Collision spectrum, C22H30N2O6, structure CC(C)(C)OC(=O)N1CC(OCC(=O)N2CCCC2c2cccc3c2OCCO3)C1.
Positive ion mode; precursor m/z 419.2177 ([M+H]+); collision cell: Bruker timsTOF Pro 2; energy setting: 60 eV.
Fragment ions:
189.0913, 100% C12H13O2+ | 174.0680, 52% C11H10O2+ | 117.0700, 37% C9H9+ | 149.0598, 33% C9H9O2+ | 145.0652, 22% C10H9O+ | 133.0647, 19% C9H9O+ | 115.0544, 15% C9H7+ | 118.0422, 12% C8H6O+
CCS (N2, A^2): 201.6
